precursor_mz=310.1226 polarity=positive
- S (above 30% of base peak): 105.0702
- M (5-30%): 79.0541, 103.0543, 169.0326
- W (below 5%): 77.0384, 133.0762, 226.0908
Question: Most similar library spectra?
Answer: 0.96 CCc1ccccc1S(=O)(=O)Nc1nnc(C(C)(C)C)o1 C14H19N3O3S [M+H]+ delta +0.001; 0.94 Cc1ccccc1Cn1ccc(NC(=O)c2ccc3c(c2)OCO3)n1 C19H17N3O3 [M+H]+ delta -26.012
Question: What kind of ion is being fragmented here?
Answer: [M+H]+
Question: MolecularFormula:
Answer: C14H19N3O3S
Question: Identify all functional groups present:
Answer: sulfonamide, benzene ring
Question: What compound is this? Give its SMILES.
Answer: Cc1ccc(S(=O)(=O)N(C)C(C)c2nc(C)no2)c(C)c1
Question: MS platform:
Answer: Bruker timsTOF Pro 2
Question: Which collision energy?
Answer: 40 eV
Question: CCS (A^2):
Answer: 166.4
